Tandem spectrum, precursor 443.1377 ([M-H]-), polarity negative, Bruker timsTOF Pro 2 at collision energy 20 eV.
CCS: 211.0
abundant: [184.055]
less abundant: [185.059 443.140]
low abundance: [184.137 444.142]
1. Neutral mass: 444.1443
2. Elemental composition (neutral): C19H23F3N4O3S
3. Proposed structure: O=C(NCC(CO)Cc1ccccc1C(F)(F)F)Nc1nnc(C2CCOCC2)s1
